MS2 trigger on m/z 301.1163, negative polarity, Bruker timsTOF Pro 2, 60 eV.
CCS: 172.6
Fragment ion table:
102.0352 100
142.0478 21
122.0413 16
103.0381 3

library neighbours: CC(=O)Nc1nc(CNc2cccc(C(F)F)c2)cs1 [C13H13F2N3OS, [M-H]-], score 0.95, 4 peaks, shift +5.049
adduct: [M-H]-
formula: C17H16F2N2O
smiles: c1c(NC(=O)C2Cc3ccccc3CN2)cccc1C(F)F
